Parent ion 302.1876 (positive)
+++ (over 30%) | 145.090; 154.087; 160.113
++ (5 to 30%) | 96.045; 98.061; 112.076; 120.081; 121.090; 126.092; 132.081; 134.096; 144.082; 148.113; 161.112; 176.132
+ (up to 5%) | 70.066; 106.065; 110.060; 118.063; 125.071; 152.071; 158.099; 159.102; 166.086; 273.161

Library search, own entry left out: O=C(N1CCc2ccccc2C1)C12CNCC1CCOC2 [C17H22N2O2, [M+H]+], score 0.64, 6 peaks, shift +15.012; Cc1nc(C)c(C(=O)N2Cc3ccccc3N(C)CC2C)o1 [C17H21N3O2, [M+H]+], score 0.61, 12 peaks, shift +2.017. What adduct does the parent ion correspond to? [M+H]+. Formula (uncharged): C17H23N3O2. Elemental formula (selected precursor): C17H24N3O2+. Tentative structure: CC1CN(C)c2ccccc2CN1C(=O)C1CCC(=O)NC1. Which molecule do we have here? 5-(1,3-dimethyl-2,3,4,5-tetrahydro-1H-1,4-benzodiazepine-4-carbonyl)piperidin-2-one. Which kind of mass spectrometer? Bruker timsTOF Pro 2. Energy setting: 40 eV. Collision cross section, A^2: 169.4.
